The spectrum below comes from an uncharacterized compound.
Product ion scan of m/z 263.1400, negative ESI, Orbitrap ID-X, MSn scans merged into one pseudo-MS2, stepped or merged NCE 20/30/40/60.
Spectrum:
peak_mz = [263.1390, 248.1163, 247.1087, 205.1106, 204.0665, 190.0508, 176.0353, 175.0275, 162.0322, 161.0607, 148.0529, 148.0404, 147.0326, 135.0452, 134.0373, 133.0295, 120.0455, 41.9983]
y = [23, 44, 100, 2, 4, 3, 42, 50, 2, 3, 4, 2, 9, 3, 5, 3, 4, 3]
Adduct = [M-H]-
Neutral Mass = 264.1474
Precursor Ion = C14H19N2O3-
Fragments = 248.1163 C13H16N2O3-; 247.1087 C13H15N2O3-; 175.0275 C9H5NO3-
Neutral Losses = CH3 (a methyl radical) to 248.1163
Formula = C14H20N2O3
Rdbe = 6
Class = Cinnamic acids and derivatives
Np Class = Alkaloids > Ornithine alkaloids
Groups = amide, phenol, methoxy, primary amine, benzene ring
Smiles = COc1cc(C=CC(=O)NCCCCN)ccc1O
Name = Feruloylputrescine
Reported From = Solanum tuberosum, Nicotiana tabacum
